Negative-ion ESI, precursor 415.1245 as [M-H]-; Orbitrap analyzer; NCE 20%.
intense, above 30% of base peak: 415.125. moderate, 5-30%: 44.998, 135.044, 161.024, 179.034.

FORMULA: C18H24O11
SMILES: O=C(C=Cc1ccc(O)c(O)c1)OCC(O)COC1OC(CO)C(O)C(O)C1O
NAME: Regaloside C
MAIN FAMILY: Liliaceae
